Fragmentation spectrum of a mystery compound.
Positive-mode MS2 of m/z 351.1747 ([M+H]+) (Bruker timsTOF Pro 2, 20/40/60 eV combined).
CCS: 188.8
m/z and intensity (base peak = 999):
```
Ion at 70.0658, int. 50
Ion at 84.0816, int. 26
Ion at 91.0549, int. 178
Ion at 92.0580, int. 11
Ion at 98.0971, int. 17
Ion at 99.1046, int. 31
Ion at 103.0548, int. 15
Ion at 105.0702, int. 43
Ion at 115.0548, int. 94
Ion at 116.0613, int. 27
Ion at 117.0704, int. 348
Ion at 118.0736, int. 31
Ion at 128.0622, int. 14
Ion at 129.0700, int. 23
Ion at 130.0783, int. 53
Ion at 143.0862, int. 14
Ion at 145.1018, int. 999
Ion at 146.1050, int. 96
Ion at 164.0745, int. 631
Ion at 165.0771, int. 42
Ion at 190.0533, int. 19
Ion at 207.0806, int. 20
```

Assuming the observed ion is [M+H]+, M is 351.1747 - 1.0073 = 350.1674 Da.
formula_candidates=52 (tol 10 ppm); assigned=C18H26N2O3S; error=+2.9 ppm; rdbe=7
My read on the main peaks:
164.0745 C6H14NO2S+, loss of C12H13NO
145.1018 C11H13+, loss of C7H14N2O3S
130.0783 C10H10+, loss of C8H17N2O3S
117.0704 C9H9+, loss of C9H18N2O3S
115.0548 C9H7+, loss of C9H20N2O3S
105.0702 C8H9+, loss of C10H18N2O3S
99.1046 C6H13N+, loss of C12H14NO3S
91.0549 C7H7+, loss of C11H20N2O3S; benzyl/tropylium
70.0658 C4H8N+, loss of C14H19NO3S
Fragmentation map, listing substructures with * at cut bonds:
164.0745 *N1CC(C)S(=O)(=O)C(C)C1
145.1018 *C(C)c1cccc(C2CC2)c1
130.0783 *C(*)c1cccc(C2CC2)c1
117.0704 *c1cccc(C2CC2)c1
ID: CC(NC(=O)N1CC(C)S(=O)(=O)C(C)C1)c1cccc(C2CC2)c1  FORMULA: C18H26N2O3S
